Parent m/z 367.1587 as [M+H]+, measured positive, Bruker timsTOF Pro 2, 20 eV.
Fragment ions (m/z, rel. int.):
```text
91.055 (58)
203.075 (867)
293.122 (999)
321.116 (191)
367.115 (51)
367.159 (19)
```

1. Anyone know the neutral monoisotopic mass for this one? 366.1503
2. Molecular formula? C17H20F2N4O3
3. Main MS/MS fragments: 321.116 C15H15F2N4O2+, 293.122 C14H15F2N4O+, 203.075 C7H9F2N4O+
4. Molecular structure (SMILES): FC(F)Cn1nc2n(c1=O)CCN(C(=O)C(OCC)c1ccccc1)C2
